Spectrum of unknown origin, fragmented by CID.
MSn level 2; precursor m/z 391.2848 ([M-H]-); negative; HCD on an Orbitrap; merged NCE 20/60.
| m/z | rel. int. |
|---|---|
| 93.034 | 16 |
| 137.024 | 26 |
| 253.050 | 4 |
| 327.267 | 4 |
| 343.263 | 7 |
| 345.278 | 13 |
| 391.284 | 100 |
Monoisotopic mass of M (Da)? 392.2927. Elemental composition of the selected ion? C24H39O4-. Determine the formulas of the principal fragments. 345.278 C23H37O2-, 343.263 C23H35O2-, 327.267 C23H35O-, 93.034 C6H5O-. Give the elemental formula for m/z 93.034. C6H5O-. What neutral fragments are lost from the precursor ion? CH2O2 (formic acid (or H2O + CO)) to 345.278. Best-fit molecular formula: C24H40O4. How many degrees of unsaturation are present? 5. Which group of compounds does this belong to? Steroids and steroid derivatives / Bile acids, alcohols and derivatives. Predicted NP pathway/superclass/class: Terpenoids; Steroids. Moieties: carboxylic acid, alcohol, steroid-type tetracycle. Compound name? Deoxycholic acid. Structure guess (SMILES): CC(CCC(=O)O)C1CCC2C3CCC4CC(O)CCC4(C)C3CC(O)C12C. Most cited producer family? Hominidae.
